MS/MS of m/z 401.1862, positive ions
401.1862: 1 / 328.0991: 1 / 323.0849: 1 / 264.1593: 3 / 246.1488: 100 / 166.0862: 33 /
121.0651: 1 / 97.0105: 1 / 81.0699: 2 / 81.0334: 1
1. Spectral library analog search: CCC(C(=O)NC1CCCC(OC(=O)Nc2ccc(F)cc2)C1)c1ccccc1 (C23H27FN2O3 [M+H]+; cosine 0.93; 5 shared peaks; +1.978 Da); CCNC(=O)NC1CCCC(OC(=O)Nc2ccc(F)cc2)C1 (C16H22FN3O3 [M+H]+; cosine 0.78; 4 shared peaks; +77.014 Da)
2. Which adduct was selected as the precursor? [M+H]+
3. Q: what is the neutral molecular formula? C22H25FN2O4
4. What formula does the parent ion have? C22H26FN2O4+
5. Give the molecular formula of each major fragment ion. 246.1488 C15H20NO2+, 166.0862 C9H12NO2+
6. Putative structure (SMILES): Cc1cccc(OCC(=O)NC2CCCC(OC(=O)Nc3ccc(F)cc3)C2)c1
7. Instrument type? Orbitrap ID-X
8. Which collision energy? NCE 15
